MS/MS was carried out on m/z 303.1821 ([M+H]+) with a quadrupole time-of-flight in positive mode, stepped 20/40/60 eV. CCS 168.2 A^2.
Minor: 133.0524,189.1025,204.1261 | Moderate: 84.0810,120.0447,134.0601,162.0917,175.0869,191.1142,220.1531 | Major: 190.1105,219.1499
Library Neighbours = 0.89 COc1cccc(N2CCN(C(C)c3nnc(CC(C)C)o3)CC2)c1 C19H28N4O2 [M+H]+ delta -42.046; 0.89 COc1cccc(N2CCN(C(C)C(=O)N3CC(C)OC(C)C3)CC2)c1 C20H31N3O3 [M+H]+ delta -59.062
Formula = C16H22N4O2
Precursor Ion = C16H23N4O2+
Smiles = COc1ccccc1N1CCN(C(C)c2nnc(C)o2)CC1
Name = 1-(2-methoxyphenyl)-4-[1-(5-methyl-1,3,4-oxadiazol-2-yl)ethyl]piperazine
